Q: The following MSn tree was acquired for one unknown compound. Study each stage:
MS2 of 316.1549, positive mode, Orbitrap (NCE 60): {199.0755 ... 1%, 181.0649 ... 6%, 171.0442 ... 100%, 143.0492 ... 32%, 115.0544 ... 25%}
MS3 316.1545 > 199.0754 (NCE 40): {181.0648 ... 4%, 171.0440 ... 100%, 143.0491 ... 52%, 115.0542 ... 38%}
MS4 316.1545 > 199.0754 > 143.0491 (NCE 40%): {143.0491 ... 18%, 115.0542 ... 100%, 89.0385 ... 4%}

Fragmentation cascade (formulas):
C18H22NO4+ -(C5H11NO2)-> C13H11O2+ -(C3H4O)-> C10H7O+
Q: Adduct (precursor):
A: [M+H]+
Q: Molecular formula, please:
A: C18H21NO4
Q: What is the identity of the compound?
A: (3R,5S)-1-(2-ethoxynaphthalene-1-carbonyl)piperidine-3,5-diol
Q: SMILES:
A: CCOc1ccc2ccccc2c1C(=O)N1CC(O)CC(O)C1
